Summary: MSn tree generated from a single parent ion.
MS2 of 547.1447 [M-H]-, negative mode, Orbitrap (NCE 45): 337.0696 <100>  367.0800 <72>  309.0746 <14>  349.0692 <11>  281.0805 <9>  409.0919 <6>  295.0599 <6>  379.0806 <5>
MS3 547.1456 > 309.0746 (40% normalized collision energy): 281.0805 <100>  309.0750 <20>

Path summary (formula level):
C26H27O13- -(C8H14O8)-> C18H13O5-
- Formula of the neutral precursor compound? C26H28O13
- Give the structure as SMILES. O=c1cc(-c2ccccc2)oc2c(C3OCC(O)C(O)C3O)c(O)c(C3OC(CO)C(O)C(O)C3O)c(O)c12
- Compound: Chrysin 6-C-glucoside 8-C-arabinoside
